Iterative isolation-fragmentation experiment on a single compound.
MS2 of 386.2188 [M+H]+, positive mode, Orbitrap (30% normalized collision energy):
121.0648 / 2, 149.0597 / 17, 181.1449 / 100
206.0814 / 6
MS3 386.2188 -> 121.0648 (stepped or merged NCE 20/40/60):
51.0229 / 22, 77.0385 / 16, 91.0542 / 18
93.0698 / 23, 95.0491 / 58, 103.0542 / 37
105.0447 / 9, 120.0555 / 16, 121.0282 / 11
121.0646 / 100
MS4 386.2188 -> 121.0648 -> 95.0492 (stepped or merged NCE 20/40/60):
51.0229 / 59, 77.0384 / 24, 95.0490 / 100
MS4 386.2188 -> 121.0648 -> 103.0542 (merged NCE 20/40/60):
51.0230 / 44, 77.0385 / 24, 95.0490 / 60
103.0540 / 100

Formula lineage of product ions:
C20H28N5O3+ -(C12H19N5O2)-> C8H9O+ -(C2H2)-> C6H7O+
C20H28N5O3+ -(C12H19N5O2)-> C8H9O+ -(H2O)-> C8H7+
1. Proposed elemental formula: C20H27N5O3
2. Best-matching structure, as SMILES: CCn1cnnc1C1CCN(C(=O)CNC(=O)c2ccccc2OCC)CC1
